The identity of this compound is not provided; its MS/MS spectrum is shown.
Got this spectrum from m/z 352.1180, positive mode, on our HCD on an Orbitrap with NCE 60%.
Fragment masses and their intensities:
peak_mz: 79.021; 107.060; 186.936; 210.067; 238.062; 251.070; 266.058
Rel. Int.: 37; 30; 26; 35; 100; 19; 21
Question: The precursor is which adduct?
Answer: [M+H]+
Question: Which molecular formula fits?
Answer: C20H17NO5
Question: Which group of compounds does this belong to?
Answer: Phenylpropanoids and polyketides / 2-arylbenzofuran flavonoids
Question: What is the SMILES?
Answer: CCOC(=O)c1c(-c2ccc(OC)cc2)oc2ccc(OCC#N)cc12
